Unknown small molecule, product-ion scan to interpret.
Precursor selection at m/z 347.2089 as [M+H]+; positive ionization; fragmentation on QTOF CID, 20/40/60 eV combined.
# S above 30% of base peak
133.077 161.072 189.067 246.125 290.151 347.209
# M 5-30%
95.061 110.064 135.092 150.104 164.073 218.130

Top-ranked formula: C18H26N4O3. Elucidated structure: Cn1ccnc1C1C(C(=O)N2CCCCCO2)CCC(=O)N1C1CC1.
